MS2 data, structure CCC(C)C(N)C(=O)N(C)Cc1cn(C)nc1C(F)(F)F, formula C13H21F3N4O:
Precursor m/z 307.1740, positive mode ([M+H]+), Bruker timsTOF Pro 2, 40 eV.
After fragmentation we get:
163.048 <100.0>;
86.096 <12.6>
CCS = 167.3
